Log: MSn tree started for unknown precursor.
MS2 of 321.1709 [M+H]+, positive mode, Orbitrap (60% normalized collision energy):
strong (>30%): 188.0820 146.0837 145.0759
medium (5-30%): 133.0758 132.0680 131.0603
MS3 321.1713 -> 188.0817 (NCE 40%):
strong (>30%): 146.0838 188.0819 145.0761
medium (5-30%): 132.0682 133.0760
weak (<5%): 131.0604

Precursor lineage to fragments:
C19H21N4O+ -(C9H11N)-> C10H10N3O+
formula	C19H20N4O
smiles	Cc1nc2ccccn2c1CNC(=O)NCC1Cc2ccccc21
